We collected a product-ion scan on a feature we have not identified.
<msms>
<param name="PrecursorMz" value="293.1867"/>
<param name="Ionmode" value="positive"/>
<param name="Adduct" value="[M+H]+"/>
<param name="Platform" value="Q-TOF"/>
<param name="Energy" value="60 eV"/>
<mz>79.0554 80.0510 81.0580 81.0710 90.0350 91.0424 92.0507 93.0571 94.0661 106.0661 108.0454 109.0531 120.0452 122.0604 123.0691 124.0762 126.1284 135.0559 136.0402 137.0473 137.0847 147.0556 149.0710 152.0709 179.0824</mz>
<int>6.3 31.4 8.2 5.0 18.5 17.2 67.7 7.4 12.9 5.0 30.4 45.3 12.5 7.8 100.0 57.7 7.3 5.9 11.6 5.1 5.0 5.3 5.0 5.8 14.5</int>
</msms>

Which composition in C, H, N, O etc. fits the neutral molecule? C16H24N2O3. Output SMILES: COc1cc(C(=O)N2CCC(O)CC(C)(C)C2)cc(C)n1.
